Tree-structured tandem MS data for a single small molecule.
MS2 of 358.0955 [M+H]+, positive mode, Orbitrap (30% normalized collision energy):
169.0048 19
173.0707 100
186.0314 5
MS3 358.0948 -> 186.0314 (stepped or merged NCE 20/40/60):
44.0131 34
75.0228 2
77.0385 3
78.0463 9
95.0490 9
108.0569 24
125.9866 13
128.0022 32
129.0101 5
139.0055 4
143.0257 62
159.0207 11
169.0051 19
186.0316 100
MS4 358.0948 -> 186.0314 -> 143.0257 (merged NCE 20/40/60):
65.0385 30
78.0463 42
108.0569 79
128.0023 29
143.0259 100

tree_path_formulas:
C18H17ClN3O3+ -(C10H8N2O)-> C8H9ClNO2+ -(CHNO)-> C7H8ClO+
Formula	C18H16ClN3O3
Smiles	COc1cc(Cl)cc(C(=O)NCCc2nnc(-c3ccccc3)o2)c1
